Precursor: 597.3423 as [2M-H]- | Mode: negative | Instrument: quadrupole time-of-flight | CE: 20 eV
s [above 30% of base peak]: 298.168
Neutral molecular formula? C16H21N5O. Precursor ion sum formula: C32H41N10O2-. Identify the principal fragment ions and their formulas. 298.168 C16H20N5O-. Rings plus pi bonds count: 9.
